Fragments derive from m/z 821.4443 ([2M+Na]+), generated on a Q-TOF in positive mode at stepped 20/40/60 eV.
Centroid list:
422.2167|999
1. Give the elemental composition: C21H29N5O3
2. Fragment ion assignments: 422.2167 C21H29N5NaO3+
